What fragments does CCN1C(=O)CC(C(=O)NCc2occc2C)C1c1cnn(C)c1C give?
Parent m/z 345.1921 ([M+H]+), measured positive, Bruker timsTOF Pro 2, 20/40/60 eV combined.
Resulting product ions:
> 249.1242 17 C13H17N2O3+
> 234.1246 100 C12H16N3O2+
> 208.1451 22 C11H18N3O+
> 206.1298 27 C11H16N3O+
> 163.0871 14 C9H11N2O+
> 161.0714 17 C9H9N2O+
> 152.1190 9 C8H14N3+
> 135.0923 41 C8H11N2+
> 133.0769 11 C8H9N2+
> 112.0764 11 C6H10NO+
> 109.0769 8 C6H9N2+
> 95.0498 73 C6H7O+
Collision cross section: 185.1
